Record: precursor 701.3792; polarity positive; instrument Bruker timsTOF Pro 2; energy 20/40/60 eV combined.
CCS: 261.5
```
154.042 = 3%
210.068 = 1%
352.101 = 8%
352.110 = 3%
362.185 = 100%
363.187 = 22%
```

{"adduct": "[2M+Na]+", "formula": "C20H25N3O2", "fragments": "362.185 C20H25N3NaO2+", "smiles": "CCn1ccnc1C1OCCC1NC(=O)C1(Cc2ccccc2)CC1"}
